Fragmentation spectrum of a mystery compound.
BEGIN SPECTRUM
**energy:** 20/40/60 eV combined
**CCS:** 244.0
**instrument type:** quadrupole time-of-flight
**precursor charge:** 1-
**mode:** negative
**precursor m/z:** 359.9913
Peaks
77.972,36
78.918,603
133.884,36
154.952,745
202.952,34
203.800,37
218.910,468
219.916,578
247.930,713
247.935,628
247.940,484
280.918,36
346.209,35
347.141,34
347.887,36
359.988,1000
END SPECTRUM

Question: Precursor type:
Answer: [M-H]-
Question: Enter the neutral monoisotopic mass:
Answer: 360.9983
Question: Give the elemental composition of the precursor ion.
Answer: C13H15BrNO4S-
Question: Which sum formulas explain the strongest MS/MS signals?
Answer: 218.910 C6H4BrO2S-, 78.918 Br-
Question: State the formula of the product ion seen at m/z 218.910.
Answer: C6H4BrO2S-
Question: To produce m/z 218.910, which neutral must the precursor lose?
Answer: C7H11NO2
Question: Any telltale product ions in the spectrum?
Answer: 78.918 = bromide
Question: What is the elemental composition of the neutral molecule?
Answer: C13H16BrNO4S
Question: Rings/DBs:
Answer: 6
Question: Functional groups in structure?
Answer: carboxylic acid; sulfonamide; benzene ring; aryl bromide
Question: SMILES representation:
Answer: CC(C1CC1)N(C)S(=O)(=O)c1ccc(C(=O)O)cc1Br
